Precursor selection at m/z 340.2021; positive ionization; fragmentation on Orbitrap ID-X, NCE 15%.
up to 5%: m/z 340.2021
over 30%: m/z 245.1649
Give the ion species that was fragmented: [M+H]+
Provide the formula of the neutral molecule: C20H25N3O2
Top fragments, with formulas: 245.1649 C15H21N2O+
What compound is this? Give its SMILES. Cc1cc(C)cc(NC(=O)N2CCCC(COc3ccncc3)C2)c1
